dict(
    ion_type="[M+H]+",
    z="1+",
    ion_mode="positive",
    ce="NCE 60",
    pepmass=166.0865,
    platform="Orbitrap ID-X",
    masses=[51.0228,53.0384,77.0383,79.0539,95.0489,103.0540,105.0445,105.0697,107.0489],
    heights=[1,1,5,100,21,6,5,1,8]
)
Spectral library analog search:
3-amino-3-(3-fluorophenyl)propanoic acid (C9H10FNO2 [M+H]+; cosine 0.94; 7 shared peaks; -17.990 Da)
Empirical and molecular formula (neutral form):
C9H11NO2
Identify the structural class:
Organic acids and derivatives > Carboxylic acids and derivatives
Annotated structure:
NC(CC(=O)O)c1ccccc1
